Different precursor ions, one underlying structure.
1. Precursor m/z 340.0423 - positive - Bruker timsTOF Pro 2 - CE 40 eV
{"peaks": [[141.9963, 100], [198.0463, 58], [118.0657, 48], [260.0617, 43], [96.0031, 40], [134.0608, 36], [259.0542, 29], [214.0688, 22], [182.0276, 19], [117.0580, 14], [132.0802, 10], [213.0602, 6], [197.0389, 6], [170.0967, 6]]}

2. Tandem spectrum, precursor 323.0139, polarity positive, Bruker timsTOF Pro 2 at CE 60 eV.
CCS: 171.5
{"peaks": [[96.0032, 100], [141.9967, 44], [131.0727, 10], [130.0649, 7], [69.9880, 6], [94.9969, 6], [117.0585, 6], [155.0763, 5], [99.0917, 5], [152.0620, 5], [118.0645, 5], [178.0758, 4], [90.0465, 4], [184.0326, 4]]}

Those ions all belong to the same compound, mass 339.0350 from 340.0423 as [M+H]+, 339.0332 from 323.0139 as [M+H-NH3]+.
FORMULA	C13H13N3O4S2
FRAGMENTS	from the [M+H-NH3]+ precursor, 141.9967 C5H4NO2S+, 131.0727 C9H9N+, 130.0649 C9H8N+, 117.0585 C8H7N+, 96.0032 C5H4S+
SMILES	NS(=O)(=O)c1ccc2c(c1)CCN2Cc1csc([N+](=O)[O-])c1
